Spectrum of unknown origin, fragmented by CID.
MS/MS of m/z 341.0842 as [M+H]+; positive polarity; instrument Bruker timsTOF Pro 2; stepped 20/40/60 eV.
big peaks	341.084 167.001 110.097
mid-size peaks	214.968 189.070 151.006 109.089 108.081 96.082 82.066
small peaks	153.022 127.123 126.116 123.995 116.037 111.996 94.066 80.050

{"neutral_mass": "340.0761", "formula": "C14H17ClN4O2S", "smiles": "O=S(=O)(c1c[nH]c2ncc(Cl)cc12)N1CCC2(CCCN2)C1", "name": "7-({5-chloro-1H-pyrrolo[2,3-b]pyridin-3-yl}sulfonyl)-1,7-diazaspiro[4.4]nonane"}
